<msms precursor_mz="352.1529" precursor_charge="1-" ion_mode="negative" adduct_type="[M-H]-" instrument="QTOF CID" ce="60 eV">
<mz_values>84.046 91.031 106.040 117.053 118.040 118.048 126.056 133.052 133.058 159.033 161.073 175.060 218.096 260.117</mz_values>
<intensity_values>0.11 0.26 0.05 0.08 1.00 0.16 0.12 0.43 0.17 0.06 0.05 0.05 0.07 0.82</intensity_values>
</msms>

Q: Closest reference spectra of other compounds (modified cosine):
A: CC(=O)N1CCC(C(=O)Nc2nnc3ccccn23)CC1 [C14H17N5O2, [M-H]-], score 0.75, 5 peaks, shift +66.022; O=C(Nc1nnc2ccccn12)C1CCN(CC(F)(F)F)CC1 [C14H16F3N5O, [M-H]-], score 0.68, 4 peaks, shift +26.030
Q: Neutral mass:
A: 353.1600
Q: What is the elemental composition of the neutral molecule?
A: C17H19N7O2
Q: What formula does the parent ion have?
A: C17H18N7O2-
Q: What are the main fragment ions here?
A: 260.117 C12H14N5O2-, 133.052 C6H5N4-, 126.056 C6H8NO2-, 118.040 C6H4N3-, 91.031 C5H3N2-
Q: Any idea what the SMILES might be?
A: CN1C(=O)CCC(C(=O)Nc2nnc3ccccn23)C1c1ccnn1C
